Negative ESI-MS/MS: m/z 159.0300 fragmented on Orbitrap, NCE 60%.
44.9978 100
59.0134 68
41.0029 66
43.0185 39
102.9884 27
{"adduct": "[M-H]-", "neutral_mass": "160.0372", "formula": "C6H8O5", "diagnostic_ions": "59.0134 = acetate or sugar cross-ring ion", "np_class": "Fatty acids / Fatty Acids and Conjugates", "groups": "carboxylic acid, ketone", "smiles": "O=C(O)CCCC(=O)C(=O)O", "name": "2-Oxoadipic acid", "main_genus": "Homo"}
